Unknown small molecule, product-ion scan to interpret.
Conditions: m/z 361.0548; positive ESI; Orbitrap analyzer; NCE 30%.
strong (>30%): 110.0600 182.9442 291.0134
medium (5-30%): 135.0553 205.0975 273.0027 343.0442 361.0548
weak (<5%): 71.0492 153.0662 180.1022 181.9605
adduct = [M+H]+
neutral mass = 360.0473
fragments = 343.0442 C17H16BrN2O+; 291.0134 C13H12BrN2O+; 205.0975 C11H13N2O2+; 182.9442 C7H4BrO+; 135.0553 C7H7N2O+
neutral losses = H2O (water) to 343.0442
formula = C17H17BrN2O2
rdbe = 10
smiles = CCCC(=O)Nc1cccc(NC(=O)c2ccccc2Br)c1
